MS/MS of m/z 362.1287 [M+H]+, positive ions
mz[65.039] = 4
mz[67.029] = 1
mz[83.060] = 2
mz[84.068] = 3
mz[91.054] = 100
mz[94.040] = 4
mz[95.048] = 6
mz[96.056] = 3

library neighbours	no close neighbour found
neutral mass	361.1209
formula	C16H19N5O3S
smiles	Nc1nccnc1C(=O)N1CCN(S(=O)(=O)Cc2ccccc2)CC1
instrument	Bruker timsTOF Pro 2
collision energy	60 eV
ccs	178.6
